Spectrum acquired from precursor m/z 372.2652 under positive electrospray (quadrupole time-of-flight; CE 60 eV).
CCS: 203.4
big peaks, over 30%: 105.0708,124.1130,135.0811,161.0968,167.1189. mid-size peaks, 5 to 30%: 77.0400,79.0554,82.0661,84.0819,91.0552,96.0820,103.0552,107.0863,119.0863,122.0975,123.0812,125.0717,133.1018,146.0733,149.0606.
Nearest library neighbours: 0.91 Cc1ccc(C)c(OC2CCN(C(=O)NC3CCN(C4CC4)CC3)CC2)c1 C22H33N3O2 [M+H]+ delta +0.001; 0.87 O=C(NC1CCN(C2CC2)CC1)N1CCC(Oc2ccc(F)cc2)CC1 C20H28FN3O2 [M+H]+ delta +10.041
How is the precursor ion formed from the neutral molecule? [M+H]+
Which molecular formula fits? C22H33N3O2
Fragment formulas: 167.1189 C9H15N2O+; 124.1130 C8H14N+; 105.0708 C8H9+
Any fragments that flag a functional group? 84.0819 = tetrahydropyridinium (piperidine type); 77.0400 = phenyl
Structure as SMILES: Cc1ccc(OC2CCN(C(=O)NC3CCN(C4CC4)CC3)CC2)cc1C
Which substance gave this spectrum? N-(1-cyclopropylpiperidin-4-yl)-4-(3,4-dimethylphenoxy)piperidine-1-carboxamide
